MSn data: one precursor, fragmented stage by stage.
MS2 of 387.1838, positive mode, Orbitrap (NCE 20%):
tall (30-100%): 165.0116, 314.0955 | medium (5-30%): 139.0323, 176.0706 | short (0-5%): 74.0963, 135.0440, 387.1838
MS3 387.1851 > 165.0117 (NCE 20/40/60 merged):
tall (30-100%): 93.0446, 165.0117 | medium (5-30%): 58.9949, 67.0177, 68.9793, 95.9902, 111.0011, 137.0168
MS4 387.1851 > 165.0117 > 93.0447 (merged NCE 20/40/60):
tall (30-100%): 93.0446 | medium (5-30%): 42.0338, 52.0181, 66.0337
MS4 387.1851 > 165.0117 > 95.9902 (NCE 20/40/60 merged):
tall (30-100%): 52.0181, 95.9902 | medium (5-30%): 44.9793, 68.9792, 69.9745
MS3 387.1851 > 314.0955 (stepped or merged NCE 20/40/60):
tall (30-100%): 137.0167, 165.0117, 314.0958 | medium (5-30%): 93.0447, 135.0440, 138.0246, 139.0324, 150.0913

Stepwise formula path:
C20H27N4O2S+ -(C13H22N2O)-> C7H5N2OS+
C20H27N4O2S+ -(C4H11N)-> C16H16N3O2S+
Question: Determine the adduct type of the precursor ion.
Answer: [M+H]+
Question: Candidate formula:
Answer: C20H26N4O2S
Question: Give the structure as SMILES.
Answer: CCN(CC)C(CNC(=O)c1sc2nccn2c1C)c1cccc(OC)c1
